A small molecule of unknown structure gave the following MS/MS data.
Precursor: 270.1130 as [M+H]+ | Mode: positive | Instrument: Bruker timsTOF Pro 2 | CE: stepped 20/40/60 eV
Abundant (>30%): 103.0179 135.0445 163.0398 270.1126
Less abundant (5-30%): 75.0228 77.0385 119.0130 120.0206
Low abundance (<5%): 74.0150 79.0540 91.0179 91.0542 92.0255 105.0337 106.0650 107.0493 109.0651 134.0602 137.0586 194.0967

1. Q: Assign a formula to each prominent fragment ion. 163.0398 C9H7O3+; 135.0445 C8H7O2+; 120.0206 C7H4O2+; 119.0130 C7H3O2+; 103.0179 C7H3O+; 92.0255 C6H4O+; 77.0385 C6H5+; 75.0228 C6H3+
2. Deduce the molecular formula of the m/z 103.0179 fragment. C7H3O+
3. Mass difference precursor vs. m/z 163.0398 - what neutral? C7H9N
4. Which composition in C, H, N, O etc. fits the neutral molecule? C16H15NO3
5. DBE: 10
6. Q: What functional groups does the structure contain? ester, amide, methoxy, benzene ring
7. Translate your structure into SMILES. c1(C)ccccc1NC(=O)c1ccc(C(=O)OC)cc1
